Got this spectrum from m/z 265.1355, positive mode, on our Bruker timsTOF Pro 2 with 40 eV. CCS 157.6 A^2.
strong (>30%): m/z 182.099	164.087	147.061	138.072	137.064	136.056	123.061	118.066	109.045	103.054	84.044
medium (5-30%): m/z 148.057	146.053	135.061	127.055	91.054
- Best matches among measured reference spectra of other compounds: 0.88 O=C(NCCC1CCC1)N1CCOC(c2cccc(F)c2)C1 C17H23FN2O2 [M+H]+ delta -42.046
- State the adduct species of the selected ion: [M+H]+
- Chemical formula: C14H17FN2O2
- Interpreted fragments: 182.099 C10H13FNO+, 109.045 C7H6F+, 84.044 C4H6NO+
- Proposed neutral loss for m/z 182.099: C4H5NO
- Putative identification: 1-[2-(2-fluorophenyl)morpholine-4-carbonyl]cyclopropan-1-amine
- Structure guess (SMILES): NC1(C(=O)N2CCOC(c3ccccc3F)C2)CC1
